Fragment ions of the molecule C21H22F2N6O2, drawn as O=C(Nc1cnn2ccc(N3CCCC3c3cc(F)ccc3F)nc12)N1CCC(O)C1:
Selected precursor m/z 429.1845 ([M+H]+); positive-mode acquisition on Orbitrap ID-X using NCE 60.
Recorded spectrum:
S [over 30%]:
70.0649 / 88.0754 / 127.0352 / 167.0665
M [5 to 30%]:
86.0234 / 114.0548 / 133.0507 / 147.0603 / 160.0616 / 188.0566 / 287.1102 / 314.1211
